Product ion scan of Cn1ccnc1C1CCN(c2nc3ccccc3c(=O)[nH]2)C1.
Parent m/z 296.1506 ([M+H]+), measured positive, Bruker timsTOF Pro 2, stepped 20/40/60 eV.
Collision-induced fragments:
    '90.035' '3'
    '95.062' '3'
    '109.077' '4'
    '117.046' '2'
    '119.061' '3'
    '120.069' '11'
    '123.093' '16'
    '132.045' '3'
    '133.077' '2'
    '135.093' '41'
    '145.040' '16'
    '152.119' '3'
    '174.067' '9'
    '178.098' '3'
    '296.152' '100'
CCS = 166.5
